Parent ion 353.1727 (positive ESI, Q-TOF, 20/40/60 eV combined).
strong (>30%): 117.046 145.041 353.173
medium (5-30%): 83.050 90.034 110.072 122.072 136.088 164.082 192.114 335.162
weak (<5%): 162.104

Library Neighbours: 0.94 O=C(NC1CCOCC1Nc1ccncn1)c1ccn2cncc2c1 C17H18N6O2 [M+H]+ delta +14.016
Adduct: [M+H]+
Formula: C18H20N6O2
Smiles: C1OCCC(NC(=O)c2ccn3cncc3c2)C1Nc1ccnc(C)n1
